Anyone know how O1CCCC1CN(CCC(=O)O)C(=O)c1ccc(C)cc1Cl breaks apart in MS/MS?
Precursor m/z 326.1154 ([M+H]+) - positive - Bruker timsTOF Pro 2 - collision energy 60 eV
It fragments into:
**INTENSE (>30%)** 125.0161 [C7H6Cl+],153.0116 [C8H6ClO+]
**MODERATE (5-30%)** 89.0395 [C7H5+],99.0005
Collision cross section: 170.5
